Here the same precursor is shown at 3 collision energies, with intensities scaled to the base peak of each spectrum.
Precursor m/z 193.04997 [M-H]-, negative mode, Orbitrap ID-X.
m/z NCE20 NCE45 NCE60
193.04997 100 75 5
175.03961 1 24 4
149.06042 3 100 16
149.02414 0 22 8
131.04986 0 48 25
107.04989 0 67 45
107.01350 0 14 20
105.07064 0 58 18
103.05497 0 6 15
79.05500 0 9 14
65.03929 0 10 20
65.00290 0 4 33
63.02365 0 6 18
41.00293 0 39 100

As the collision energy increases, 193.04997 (C10H9O4-) gives way to 41.00293 (C2HO-) as the dominant ion.
FRAGMENTS	175.03961 C10H7O3-; 149.06042 C9H9O2-; 149.02414 C8H5O3-; 131.04986 C9H7O-; 107.04989 C7H7O-; 107.01350 C6H3O2-; 105.07064 C8H9-; 103.05497 C8H7-
FORMULA	C10H10O4
CLASS	Benzene and substituted derivatives / Benzoic acids and derivatives
NP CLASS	Shikimates and Phenylpropanoids; Coumarins
SMILES	CC1Cc2cc(O)cc(O)c2C(=O)O1
NAME	6-Hydroxymellein
REPORTED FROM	Lachnum papyraceum, Aspergillus terreus
